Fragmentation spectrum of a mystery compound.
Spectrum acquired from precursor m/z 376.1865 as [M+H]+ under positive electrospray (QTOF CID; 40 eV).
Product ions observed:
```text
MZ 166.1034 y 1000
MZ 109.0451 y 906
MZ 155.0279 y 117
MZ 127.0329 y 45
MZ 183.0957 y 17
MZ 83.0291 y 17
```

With [M+H]+ as the ion type, we get M = 376.1865 - 1.0073 = 375.1792.
formula_candidates=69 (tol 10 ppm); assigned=C20H26FN3OS; error=+3.1 ppm; rdbe=9
So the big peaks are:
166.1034 C10H13FN+, loss of C10H14N2OS
155.0279 C6H7N2OS+, loss of C14H20FN
127.0329 C5H7N2S+, loss of C15H20FNO
109.0451 C7H6F+, loss of C13H21N3OS; fluorobenzyl
Observed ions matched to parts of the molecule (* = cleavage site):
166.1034 *C(C)N(C)Cc1cccc(F)c1
155.0279 *C(C)C(=O)N(*)c1nccs1
109.0451 *Cc1cccc(F)c1
ID: CC(C(=O)N(c1nccs1)C1CCCCC1)N(C)Cc1cccc(F)c1  FORMULA: C20H26FN3OS
